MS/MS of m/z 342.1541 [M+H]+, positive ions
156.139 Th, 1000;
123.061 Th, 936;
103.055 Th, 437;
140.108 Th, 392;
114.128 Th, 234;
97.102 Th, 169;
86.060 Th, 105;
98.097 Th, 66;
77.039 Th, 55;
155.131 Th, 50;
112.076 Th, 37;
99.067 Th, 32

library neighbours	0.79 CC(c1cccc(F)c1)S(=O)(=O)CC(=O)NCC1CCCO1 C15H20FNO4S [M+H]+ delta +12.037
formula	C17H24FNO3S
precursor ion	C17H25FNO3S+
fragments	156.139 C9H18NO+; 140.108 C8H14NO+; 123.061 C8H8F+; 114.128 C7H16N+; 103.055 C8H7+; 98.097 C6H12N+; 97.102 C7H13+; 86.060 C4H8NO+
rdbe	6
smiles	CC1CCCC(C)N1C(=O)CS(=O)(=O)C(C)c1cccc(F)c1
instrument	Bruker timsTOF Pro 2
collision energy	40 eV
ccs	173.2
